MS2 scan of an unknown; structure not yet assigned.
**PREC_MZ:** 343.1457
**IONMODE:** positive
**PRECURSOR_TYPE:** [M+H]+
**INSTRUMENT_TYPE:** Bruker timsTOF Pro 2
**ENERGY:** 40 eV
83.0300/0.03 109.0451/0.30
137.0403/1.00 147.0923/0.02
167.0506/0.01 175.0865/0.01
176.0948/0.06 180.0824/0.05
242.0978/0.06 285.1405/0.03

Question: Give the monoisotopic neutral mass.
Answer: 342.1380
Question: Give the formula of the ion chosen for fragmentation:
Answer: C19H20FN2O3+
Question: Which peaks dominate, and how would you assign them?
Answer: 242.0978 C15H13FNO+, 180.0824 C10H11FNO+, 176.0948 C10H12N2O+, 137.0403 C8H6FO+, 109.0451 C7H6F+
Question: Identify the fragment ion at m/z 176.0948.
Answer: C10H12N2O+
Question: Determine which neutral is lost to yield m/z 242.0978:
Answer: C4H7NO2
Question: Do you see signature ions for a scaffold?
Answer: 109.0451 = fluorobenzyl
Question: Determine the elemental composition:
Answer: C19H19FN2O3
Question: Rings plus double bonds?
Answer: 11
Question: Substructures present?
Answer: lactam; tertiary amine; benzene ring; piperazine; aryl fluoride
Question: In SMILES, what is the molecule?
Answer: O=C1NCCN(Cc2cc(F)cc3c2OCOC3)C1c1ccccc1
